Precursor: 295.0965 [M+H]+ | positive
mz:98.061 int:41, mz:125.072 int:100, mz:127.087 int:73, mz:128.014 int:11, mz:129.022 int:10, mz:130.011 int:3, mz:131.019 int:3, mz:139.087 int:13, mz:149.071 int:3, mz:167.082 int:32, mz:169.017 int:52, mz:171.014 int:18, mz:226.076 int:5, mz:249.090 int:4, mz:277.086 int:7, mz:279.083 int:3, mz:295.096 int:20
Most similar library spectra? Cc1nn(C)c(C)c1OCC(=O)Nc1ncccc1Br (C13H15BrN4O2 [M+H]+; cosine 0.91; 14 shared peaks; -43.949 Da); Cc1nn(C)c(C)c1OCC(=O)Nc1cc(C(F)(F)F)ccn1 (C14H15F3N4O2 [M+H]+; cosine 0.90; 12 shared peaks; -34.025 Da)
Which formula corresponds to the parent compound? C13H15ClN4O2
Parent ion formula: C13H16ClN4O2+
Structure, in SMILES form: Cc1nn(C)c(C)c1OCC(=O)Nc1ncccc1Cl
Which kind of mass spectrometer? Bruker timsTOF Pro 2
Energy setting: 20 eV
Collision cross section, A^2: 168.6
